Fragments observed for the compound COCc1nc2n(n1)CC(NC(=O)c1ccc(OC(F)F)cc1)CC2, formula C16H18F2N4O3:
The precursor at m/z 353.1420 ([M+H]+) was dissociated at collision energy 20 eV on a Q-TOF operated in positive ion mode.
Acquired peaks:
# m/z | Rel. Int. % | ion
353.1433 | 100 | C16H19F2N4O3+
321.1169 | 72 | C15H15F2N4O2+
293.1108 | 3 | 
171.0263 | 10 | C8H5F2O2+
134.0719 | 71 | 
CCS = 185.7
